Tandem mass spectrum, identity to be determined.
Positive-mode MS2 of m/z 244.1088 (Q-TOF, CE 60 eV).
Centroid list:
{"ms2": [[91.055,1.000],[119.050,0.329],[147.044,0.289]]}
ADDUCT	[M+H]+
FORMULA	C13H13N3O2
SMILES	c1nn(C)cc1NC(=O)c1ccc2c(c1)CCO2
